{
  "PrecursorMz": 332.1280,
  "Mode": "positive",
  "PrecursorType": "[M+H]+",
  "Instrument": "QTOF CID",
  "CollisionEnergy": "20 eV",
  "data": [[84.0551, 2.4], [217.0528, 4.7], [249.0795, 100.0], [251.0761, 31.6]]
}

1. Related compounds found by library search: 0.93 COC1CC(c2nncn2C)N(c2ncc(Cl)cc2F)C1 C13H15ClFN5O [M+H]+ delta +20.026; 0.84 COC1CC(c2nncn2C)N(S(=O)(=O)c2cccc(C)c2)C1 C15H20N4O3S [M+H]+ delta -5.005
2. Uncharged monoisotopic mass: 331.1200
3. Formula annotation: C16H18ClN5O
4. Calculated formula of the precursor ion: C16H19ClN5O+
5. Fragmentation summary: 249.0795 C13H14ClN2O+; 217.0528 C12H10ClN2+
6. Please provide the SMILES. COC1CC(c2nncn2C)N(Cc2ccc(Cl)cc2C#N)C1
7. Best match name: 5-chloro-2-{[(2S,4R)-4-methoxy-2-(4-methyl-4H-1,2,4-triazol-3-yl)pyrrolidin-1-yl]methyl}benzonitrile
